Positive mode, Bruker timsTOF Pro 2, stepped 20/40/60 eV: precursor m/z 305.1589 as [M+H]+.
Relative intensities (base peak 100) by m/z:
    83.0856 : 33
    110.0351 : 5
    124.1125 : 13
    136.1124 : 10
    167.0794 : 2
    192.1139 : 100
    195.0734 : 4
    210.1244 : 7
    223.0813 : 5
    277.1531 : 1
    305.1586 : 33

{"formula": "C13H19F3N4O", "name": "1-(cyclopentylmethyl)-5-methyl-N-[(2S)-1,1,1-trifluoropropan-2-yl]-1H-1,2,3-triazole-4-carboxamide", "smiles": "Cc1c(C(=O)NC(C)C(F)(F)F)nnn1CC1CCCC1"}
